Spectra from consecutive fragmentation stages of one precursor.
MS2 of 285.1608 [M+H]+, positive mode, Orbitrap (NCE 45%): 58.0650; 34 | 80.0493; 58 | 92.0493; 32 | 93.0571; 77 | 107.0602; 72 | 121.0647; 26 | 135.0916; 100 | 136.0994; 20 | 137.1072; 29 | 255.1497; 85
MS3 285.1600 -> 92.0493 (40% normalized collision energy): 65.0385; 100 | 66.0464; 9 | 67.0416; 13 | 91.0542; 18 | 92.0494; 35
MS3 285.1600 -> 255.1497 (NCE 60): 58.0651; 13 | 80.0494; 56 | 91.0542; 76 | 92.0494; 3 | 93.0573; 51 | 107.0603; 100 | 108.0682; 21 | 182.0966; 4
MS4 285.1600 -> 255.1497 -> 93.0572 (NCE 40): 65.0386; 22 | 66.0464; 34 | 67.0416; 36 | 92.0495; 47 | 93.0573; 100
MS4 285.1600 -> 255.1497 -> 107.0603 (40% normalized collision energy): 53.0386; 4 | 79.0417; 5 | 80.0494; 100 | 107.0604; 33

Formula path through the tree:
C17H21N2O2+ -(C11H15NO2)-> C6H6N+
C17H21N2O2+ -(CH2O)-> C16H19N2O+ -(C10H12NO)-> C6H7N+
C17H21N2O2+ -(CH2O)-> C16H19N2O+ -(C10H12O)-> C6H7N2+
FORMULA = C17H20N2O2
CLASS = Benzene and substituted derivatives / Phenylacetamides
SMILES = O=C(C(CO)c1ccccc1)N(CC)Cc1ccncc1
NAME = tropicamide
